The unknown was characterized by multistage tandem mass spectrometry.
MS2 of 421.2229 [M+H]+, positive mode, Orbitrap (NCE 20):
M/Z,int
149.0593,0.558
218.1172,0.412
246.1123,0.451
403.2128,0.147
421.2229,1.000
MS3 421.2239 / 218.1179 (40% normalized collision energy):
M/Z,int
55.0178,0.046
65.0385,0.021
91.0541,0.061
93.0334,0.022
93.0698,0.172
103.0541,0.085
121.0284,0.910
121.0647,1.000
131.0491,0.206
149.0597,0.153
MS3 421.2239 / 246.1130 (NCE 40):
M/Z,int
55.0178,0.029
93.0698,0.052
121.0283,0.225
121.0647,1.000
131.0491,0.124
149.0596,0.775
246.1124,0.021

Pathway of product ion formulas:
C24H29N4O3+, minus C11H13N3O gives C13H16NO2+
C24H29N4O3+, minus C10H13N3 gives C14H16NO3+
Q: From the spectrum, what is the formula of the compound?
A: C24H28N4O3
Q: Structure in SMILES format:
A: CCOc1ccccc1C(=O)N1CCCC1C(=O)NCc1nc2ccccc2n1CC
